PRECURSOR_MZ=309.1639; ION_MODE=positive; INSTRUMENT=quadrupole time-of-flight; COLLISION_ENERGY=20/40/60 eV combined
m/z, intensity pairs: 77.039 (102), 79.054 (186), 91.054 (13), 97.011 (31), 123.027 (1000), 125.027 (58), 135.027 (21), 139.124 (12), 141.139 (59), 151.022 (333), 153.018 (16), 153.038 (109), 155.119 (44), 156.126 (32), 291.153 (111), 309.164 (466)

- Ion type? [M+H]+
- What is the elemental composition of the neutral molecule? C16H24N2O2S
- Detected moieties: amide, alcohol, tertiary amine, piperazine, thiophene
- Which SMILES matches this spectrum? CC(C)(O)CN1CCN(C(=O)c2sccc2C2CC2)CC1
